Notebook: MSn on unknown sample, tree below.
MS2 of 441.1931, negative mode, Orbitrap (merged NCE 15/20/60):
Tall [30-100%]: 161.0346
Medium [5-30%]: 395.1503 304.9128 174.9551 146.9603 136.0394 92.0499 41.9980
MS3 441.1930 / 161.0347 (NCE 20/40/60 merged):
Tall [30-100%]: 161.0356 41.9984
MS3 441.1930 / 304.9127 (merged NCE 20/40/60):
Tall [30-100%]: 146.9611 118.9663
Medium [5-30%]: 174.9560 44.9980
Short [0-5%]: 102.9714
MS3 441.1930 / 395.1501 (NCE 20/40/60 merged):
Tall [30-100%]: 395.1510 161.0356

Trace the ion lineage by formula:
C26H25N4O3-, minus C18H20N2O gives C8H5N2O2-
C26H25N4O3-, minus C2H6O gives C24H19N4O2-
Q: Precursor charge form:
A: [M-H]-
Q: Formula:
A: C26H26N4O3
Q: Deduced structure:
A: CCOC(=O)c1ccccc1NC(=O)NCC(c1cccnc1)c1cn(C)c2ccccc12
Q: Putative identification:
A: ETHYL 2-({[2-(1-METHYL-1H-INDOL-3-YL)-2-(PYRIDIN-3-YL)ETHYL]CARBAMOYL}AMINO)BENZOATE
